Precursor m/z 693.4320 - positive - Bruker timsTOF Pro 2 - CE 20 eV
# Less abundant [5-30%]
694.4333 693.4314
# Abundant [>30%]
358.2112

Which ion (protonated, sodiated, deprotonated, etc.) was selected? [2M+Na]+. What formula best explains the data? C18H29N3O3.
